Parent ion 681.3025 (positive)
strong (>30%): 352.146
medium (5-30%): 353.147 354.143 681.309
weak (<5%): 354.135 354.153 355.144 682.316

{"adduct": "[2M+Na]+", "formula": "C18H23N3OS", "fragments": "352.146 C18H23N3NaOS+", "instrument": "Bruker timsTOF Pro 2", "collision_energy": "20 eV", "ccs": "264.1"}
